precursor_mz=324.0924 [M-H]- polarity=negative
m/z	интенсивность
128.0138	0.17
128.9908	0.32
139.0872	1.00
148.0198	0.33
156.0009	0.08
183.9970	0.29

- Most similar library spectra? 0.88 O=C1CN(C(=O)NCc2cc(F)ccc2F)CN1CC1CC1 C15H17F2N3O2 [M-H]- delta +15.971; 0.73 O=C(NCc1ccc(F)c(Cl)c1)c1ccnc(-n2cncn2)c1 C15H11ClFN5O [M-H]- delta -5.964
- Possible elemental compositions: C10H14F3N5O4 (-0.3 ppm), C15H17ClFN3O2 (+1.1 ppm), C13H13F2N5O3 (+3.2 ppm), C11H15F4N5S (+3.8 ppm), C8H11F4N9O (-8.0 ppm); 54 CHNOPSFCl formulas within 10 ppm
- Give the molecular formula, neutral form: C15H17ClFN3O2
- Exercise: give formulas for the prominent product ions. 183.9970 C8H4ClFNO-; 156.0009 C7H4ClFN-; 139.0872 C7H11N2O-; 128.9908 C6H3ClF-; 128.0138 C8H2NO-
- Groups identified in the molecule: lactam; urea; benzene ring; aryl fluoride; aryl chloride
- Best-matching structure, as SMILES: O=C1CN(C(=O)NCc2ccc(F)c(Cl)c2)CN1CC1CC1
- Which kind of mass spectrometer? Bruker timsTOF Pro 2
- Which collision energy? 40 eV
- Collision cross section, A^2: 180.1
